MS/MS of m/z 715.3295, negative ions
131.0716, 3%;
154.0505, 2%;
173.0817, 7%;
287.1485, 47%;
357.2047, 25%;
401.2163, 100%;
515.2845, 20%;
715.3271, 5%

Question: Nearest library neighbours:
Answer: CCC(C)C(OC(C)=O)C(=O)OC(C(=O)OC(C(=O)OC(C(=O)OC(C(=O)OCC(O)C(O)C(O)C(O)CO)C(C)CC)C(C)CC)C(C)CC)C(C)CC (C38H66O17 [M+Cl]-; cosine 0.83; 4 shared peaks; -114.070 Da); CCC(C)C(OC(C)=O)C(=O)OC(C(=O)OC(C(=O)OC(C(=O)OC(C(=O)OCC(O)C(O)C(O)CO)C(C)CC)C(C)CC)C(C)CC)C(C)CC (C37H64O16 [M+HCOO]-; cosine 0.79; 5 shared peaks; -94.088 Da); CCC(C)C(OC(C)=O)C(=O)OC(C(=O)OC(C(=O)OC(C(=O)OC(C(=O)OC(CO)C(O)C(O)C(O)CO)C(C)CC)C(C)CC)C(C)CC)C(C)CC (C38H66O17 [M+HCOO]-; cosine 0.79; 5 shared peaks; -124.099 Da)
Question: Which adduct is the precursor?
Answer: [M+Cl]-
Question: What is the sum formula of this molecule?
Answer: C32H56O15
Question: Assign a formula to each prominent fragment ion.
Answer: 515.2845 C26H43O10-, 401.2163 C20H33O8-, 287.1485 C14H23O6-
Question: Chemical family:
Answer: Organic acids and derivatives > Peptidomimetics > Depsipeptides
Question: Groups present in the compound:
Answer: ester; alcohol
Question: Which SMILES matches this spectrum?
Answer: C(OC(C)=O)(C(=O)OC(C(=O)OC(C(=O)OC(C(=O)OCC(O)C(O)C(O)C(O)CO)C(C)CC)C(C)CC)C(C)CC)C(C)CC
Question: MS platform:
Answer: Orbitrap ID-X
Question: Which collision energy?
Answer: NCE 20%
